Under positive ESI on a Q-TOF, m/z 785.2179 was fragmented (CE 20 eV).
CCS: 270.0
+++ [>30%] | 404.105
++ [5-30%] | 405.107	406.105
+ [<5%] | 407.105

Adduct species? [2M+Na]+. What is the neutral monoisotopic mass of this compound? 381.1147. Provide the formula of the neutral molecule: C20H19N3O3S.
